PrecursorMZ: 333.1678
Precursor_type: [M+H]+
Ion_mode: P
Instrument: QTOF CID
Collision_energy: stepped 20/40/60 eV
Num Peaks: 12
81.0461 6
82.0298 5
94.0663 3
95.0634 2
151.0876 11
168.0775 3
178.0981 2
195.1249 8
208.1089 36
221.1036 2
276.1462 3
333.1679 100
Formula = C15H20N6O3
Smiles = Cn1c(N2CCC(NC(=O)Cn3cccn3)C2)cc(=O)n(C)c1=O
